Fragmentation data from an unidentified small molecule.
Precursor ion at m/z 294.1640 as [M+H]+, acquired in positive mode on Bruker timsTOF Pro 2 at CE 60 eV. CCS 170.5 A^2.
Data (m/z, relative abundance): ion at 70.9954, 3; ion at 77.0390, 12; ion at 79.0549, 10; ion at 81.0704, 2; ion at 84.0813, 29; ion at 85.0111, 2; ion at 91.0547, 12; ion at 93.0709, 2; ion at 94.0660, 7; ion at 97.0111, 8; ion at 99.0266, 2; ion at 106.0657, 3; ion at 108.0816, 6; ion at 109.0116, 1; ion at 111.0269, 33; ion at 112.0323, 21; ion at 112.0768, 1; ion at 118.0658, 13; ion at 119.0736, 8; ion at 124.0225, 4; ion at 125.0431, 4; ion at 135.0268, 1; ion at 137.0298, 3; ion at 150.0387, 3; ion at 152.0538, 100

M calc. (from [M+H]+): 294.1640 - 1.0073 = 293.1567 Da
Filtering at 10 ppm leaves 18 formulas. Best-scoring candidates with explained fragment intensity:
C15H23N3OS +1.8 ppm, 100%
C13H28NO2PS -3.8 ppm, 45%
C12H21F2N3O3 +5.5 ppm, 81%
C8H20FN9S +7.1 ppm, 94%
C16H24NO2P +7.7 ppm, 44%
Checked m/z 112.0768 again - fits C6H10NO+ under C15H23N3OS, nothing fits under C8H20FN9S.
The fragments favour C15H23N3OS (+1.8 ppm; RDBE 6).
Assign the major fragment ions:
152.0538 C8H10NS+, loss of C7H14N2O
124.0225 C6H6NS+, loss of C9H18N2O
94.0660 C6H8N+, loss of C9H16N2OS
84.0813 C5H10N+, loss of C10H14N2OS
Answer: C15H23N3OS, C1CCc2nc(CN(C)CC(=O)N3CCCC3)sc2C1
